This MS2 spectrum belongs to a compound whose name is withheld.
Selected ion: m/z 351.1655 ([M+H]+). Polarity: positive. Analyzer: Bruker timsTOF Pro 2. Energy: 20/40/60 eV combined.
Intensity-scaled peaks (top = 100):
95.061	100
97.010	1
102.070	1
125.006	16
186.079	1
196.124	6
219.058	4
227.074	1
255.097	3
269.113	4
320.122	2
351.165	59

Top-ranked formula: C17H23FN4OS
Best-matching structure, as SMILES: Cc1cscc1C(=O)N(C)CC1CC(F)CN1Cc1ccnn1C
